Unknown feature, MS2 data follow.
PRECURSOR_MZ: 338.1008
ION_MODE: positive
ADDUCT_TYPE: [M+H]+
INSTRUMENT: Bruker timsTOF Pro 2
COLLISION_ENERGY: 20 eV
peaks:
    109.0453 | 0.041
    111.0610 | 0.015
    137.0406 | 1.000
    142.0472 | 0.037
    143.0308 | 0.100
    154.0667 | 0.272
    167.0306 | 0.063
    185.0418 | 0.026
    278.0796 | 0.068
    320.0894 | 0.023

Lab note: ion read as [M+H]+, so M = 338.1008 - 1.0073 = 337.0935 Da.
Accurate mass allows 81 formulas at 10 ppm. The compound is C17H14F3NO3 (+2.8 ppm, 10 rings plus double bonds).
Here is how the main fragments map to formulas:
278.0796 C15H11F3NO+, loss of acetic acid (C2H4O2)
167.0306 C9H5F2O+, loss of C8H10FNO2
154.0667 C8H9FNO+, loss of C9H6F2O2
109.0453 C7H6F+, loss of C10H9F2NO3; fluorobenzyl
Substructures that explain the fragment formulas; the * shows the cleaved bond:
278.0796 *C(NC(=O)c1cccc(F)c1C)c1ccc(F)cc1F
167.0306 *C(=O)CC(*)c1ccc(F)cc1F
154.0667 *NC(=O)c1cccc(F)c1C
109.0453 *c1cccc(F)c1C
The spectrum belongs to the C17H14F3NO3 compound O=C(O)CC(NC(=O)c1cccc(F)c1C)c1ccc(F)cc1F.
